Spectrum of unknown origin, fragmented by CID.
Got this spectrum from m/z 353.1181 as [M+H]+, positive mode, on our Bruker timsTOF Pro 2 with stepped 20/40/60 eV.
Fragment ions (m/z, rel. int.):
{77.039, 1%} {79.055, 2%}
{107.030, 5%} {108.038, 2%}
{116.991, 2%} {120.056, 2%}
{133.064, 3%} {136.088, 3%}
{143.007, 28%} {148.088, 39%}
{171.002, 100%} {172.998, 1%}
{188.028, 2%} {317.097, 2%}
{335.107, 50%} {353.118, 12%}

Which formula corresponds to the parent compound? C16H18ClFN4O2
Structure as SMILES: Cc1cc(C(=O)NCC2CC(c3nnc[nH]3)CC2O)c(Cl)cc1F
